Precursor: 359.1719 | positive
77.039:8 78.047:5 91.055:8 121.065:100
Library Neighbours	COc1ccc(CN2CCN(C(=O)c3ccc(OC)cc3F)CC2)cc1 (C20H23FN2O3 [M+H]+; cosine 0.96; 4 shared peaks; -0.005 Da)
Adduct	[M+H]+
Neutral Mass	358.1641
Formula	C18H22N4O4
Diagnostic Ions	121.065 = methoxybenzyl; 91.055 = benzyl/tropylium; 77.039 = phenyl
Groups	amide, methoxy, benzene ring, morpholine, pyrazole
Name	2-(4-{1-[(4-methoxyphenyl)methyl]-1H-pyrazole-4-carbonyl}morpholin-2-yl)acetamide
Smiles	COc1ccc(Cn2cc(C(=O)N3CCOC(CC(N)=O)C3)cn2)cc1
Instrument	Bruker timsTOF Pro 2
Collision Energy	60 eV
Ccs	190.1
